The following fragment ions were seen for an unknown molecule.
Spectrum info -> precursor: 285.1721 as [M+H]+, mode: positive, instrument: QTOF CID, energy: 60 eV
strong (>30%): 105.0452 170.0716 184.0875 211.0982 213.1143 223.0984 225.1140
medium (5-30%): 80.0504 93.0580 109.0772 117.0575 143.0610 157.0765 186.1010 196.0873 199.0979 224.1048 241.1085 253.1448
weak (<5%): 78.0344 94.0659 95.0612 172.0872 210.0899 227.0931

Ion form [M+H]+; neutral M computed as 285.1721 - 1.0073 = 284.1648.
Formula: C16H20N4O, +3.9 ppm, RDBE 9 (one of 16 candidates at 10 ppm).
Reading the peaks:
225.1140 C13H13N4+, loss of C3H8O
223.0984 C13H11N4+, loss of C3H10O
213.1143 C12H13N4+, loss of C4H8O
211.0982 C12H11N4+, loss of C4H10O
184.0875 C11H10N3+, loss of C5H11NO
170.0716 C10H8N3+, loss of C6H13NO
105.0452 C6H5N2+, loss of C10H16N2O
Conclusion: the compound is COC1CCN(c2nc(-c3ccncc3)nc(C)c2C)C1, formula C16H20N4O.
